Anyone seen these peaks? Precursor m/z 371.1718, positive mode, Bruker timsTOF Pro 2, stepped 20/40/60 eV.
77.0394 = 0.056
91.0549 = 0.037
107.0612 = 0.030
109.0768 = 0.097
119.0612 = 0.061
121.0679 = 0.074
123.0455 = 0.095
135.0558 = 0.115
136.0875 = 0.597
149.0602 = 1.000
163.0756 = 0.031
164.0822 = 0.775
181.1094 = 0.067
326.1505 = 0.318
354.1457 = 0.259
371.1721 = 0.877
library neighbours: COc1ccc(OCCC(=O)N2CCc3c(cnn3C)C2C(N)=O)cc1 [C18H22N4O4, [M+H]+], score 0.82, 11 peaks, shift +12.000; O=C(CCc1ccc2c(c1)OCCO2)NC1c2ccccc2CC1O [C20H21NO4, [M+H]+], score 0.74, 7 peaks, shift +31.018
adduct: [M+H]+
formula: C19H22N4O4
precursor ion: C19H23N4O4+
groups: amide, benzene ring, pyrazole
smiles: Cn1ncc2c1CCN(C(=O)CCc1ccc3c(c1)OCCO3)C2C(N)=O
